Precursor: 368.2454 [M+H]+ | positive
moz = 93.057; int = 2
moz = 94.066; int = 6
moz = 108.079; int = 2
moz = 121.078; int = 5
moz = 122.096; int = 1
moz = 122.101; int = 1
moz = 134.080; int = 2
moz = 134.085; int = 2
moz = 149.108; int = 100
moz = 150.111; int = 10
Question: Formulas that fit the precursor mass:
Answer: C13H31ClFN9 (+1.7 ppm), C19H34N3O2P (-2.0 ppm), C21H29N5O (+2.5 ppm), C16H35FN3O3P (-5.1 ppm), C15H34ClN5O3 (+8.5 ppm); 23 CHNOPSFCl formulas within 10 ppm
Question: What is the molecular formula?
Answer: C21H29N5O
Question: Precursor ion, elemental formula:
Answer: C21H30N5O+
Question: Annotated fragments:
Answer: 149.108 C9H13N2+, 121.078 C7H9N2+, 94.066 C6H8N+
Question: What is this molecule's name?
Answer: 1-({6-[ethyl(methyl)amino]pyridin-3-yl}methyl)-N-(5-methylpyridin-2-yl)piperidine-4-carboxamide
Question: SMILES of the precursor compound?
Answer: CCN(C)c1ccc(CN2CCC(C(=O)Nc3ccc(C)cn3)CC2)cn1
Question: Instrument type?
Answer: Bruker timsTOF Pro 2
Question: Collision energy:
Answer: 40 eV
Question: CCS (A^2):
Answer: 200.2
